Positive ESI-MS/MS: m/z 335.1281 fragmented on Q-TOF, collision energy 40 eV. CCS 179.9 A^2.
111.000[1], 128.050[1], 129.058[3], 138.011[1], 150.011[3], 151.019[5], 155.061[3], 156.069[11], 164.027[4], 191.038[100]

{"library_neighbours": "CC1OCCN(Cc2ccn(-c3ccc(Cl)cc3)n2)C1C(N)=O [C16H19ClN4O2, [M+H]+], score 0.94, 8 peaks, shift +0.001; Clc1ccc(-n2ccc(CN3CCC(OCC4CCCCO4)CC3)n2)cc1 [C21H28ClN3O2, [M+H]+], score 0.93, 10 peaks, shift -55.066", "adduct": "[M+H]+", "candidate_formulas": "C16H19ClN4O2 (+3.5 ppm), C8H23ClN6O4S (+5.5 ppm), C21H19ClN2 (-8.5 ppm); 75 CHNOPSFCl formulas within 10 ppm", "formula": "C16H19ClN4O2", "smiles": "CNC(=O)C1CN(Cc2ccn(-c3ccc(Cl)cc3)n2)CCO1"}
